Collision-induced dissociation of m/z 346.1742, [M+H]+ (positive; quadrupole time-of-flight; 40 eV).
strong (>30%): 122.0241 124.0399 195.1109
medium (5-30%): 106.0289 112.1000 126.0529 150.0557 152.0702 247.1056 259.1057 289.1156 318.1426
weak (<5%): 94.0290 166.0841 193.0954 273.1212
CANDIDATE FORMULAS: C16H22F3N3O2 (+1.5 ppm), C19H24FN3S (-1.7 ppm), C10H27N5O6S (-3.7 ppm), C15H24FN3O5 (-8.9 ppm), C15H30Cl2FNO2 (+9.2 ppm); 48 CHNOPSFCl formulas within 10 ppm
FORMULA: C16H22F3N3O2
SMILES: O(CC)c1ccc(C(=O)N2CCN(CC(F)(F)F)CC(C)C2)cn1
